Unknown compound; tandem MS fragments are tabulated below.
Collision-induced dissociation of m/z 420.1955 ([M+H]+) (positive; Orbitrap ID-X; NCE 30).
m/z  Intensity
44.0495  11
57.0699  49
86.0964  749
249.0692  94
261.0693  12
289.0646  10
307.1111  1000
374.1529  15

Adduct [M+H]+ -> M = 420.1955 - 1.0073 = 419.1882 Da
Mass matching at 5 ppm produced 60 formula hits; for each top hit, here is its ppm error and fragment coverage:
C29H25NO2 -0.7 ppm, 100%
C21H29N3O4S +0.8 ppm, 100%
C13H25N9O7 +1.3 ppm, 100%
Fragment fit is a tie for C21H29N3O4S and C29H25NO2. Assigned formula C21H29N3O4S (+0.8 ppm, RDBE 9).
Fragments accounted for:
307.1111 C15H19N2O3S+, loss of C6H11NO
249.0692 C12H13N2O2S+, loss of C9H17NO2
86.0964 C5H12N+, loss of C16H18N2O4S
57.0699 C4H9+, loss of C17H21N3O4S; butyl cation
Cleavage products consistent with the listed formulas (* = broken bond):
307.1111 *Nc1c(C(=O)OCC)sc2nc3c(cc12)COC(C)(C)C3
86.0964 *CNCC(C)C
57.0699 *CC(C)C
This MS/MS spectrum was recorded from CCOC(=O)c1sc2nc3c(cc2c1NC(=O)CNCC(C)C)COC(C)(C)C3, which has the formula C21H29N3O4S.
